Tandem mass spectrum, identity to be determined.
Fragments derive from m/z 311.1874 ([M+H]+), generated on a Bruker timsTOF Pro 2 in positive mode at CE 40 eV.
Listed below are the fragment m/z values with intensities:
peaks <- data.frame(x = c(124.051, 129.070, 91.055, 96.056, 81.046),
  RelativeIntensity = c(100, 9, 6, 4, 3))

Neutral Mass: 310.1794
Precursor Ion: C18H23N4O+
Fragments: 129.070 C10H9+, 124.051 C5H6N3O+, 96.056 C4H6N3+, 91.055 C7H7+, 81.046 C4H5N2+
Formula: C18H22N4O
Rdbe: 10
Groups: urea, benzene ring, pyrazole
Smiles: Cn1cc(NC(=O)N2CC3CCCCC32c2ccccc2)cn1
